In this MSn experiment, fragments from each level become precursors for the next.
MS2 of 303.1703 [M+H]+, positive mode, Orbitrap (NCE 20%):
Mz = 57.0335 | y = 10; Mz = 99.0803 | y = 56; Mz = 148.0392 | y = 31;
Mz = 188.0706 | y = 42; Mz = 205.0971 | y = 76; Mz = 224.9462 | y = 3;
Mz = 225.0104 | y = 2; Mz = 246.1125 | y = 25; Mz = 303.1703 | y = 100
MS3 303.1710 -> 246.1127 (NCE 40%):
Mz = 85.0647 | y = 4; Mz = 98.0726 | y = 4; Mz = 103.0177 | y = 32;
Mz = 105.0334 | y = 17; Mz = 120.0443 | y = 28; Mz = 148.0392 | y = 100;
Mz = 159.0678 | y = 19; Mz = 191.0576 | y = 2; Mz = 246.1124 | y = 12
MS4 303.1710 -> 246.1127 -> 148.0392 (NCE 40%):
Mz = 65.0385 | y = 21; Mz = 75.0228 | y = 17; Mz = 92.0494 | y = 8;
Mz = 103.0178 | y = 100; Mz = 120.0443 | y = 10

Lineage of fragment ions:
C17H23N2O3+ -(C3H7N)-> C14H16NO3+ -(C6H10O)-> C8H6NO2+
FORMULA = C17H22N2O3
SMILES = CC1(NC(=O)c2ccc(C(=O)NC3CC3)cc2)CCCOC1
